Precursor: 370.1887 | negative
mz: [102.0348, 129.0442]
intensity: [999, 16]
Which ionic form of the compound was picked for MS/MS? [M+HCOO]-. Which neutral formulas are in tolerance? C18H23N5O (+0.7 ppm), C13H23F4N5 (+4.7 ppm), C14H31NO5S (-5.5 ppm); 22 CHNOPSFCl formulas within 10 ppm. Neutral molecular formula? C18H23N5O. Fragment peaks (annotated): 102.0348 C7H4N-. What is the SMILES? Cc1nn(C)c(C)c1CC(C)NC(=O)NCc1cccc(C#N)c1. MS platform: Bruker timsTOF Pro 2. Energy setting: 60 eV. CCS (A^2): 191.4.
